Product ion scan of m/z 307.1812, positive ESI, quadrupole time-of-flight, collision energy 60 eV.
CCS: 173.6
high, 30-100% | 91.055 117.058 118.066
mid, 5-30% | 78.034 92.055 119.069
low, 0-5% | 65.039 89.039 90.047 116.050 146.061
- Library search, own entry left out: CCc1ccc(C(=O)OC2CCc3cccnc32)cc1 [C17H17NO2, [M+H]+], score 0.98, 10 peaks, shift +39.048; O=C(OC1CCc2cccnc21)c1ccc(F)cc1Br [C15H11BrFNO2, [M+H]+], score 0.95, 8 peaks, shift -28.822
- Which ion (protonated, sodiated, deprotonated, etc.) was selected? [M+H]+
- Formula: C20H22N2O
- Assigned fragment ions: 146.061 C9H8NO+, 118.066 C8H8N+, 117.058 C8H7N+, 91.055 C7H7+, 90.047 C7H6+, 78.034 C5H4N+
- Double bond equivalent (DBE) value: 11
- Functional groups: amide, benzene ring, pyridine, pyrrolidine
- Give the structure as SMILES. O=C(N1CCC(Cc2ccccc2)C1)C1(c2ccccn2)CC1
- Identify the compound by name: 2-[1-(3-benzylpyrrolidine-1-carbonyl)cyclopropyl]pyridine
